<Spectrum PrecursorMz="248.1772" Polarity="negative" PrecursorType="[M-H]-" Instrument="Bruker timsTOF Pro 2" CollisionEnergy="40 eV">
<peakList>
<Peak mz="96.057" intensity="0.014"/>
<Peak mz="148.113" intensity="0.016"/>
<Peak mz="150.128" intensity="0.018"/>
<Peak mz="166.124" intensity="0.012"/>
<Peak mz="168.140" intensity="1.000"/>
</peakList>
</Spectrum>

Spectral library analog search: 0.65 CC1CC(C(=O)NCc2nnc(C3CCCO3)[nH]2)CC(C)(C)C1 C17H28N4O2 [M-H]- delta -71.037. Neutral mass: 249.1841. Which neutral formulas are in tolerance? C14H23N3O (+1.5 ppm), C11H24FN3O2 (-3.1 ppm), C12H28NO2P (-5.2 ppm); 5 CHNOPSFCl formulas within 10 ppm. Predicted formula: C14H23N3O. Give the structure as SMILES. CC1CC(C(=O)NCc2ncc[nH]2)CC(C)(C)C1. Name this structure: N-[(1H-imidazol-2-yl)methyl]-3,3,5-trimethylcyclohexane-1-carboxamide.
